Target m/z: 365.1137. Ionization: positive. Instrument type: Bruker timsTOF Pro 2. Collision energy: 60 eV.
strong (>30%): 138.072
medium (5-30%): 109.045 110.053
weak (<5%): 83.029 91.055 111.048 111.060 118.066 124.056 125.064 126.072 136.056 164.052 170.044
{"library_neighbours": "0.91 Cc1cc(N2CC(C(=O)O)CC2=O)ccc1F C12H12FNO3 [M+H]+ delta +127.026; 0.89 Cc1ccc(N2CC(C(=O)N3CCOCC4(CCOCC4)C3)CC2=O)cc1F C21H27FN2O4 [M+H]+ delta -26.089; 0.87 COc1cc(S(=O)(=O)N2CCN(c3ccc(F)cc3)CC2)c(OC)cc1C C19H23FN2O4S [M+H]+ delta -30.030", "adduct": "[M+H]+", "neutral_mass": "364.1057", "formula": "C18H18F2N2O2S", "fragments": "138.072 C8H9FN+, 110.053 C7H7F+, 109.045 C7H6F+", "smiles": "Cc1ccc(NC(=O)CSCC(=O)Nc2ccc(C)c(F)c2)cc1F"}
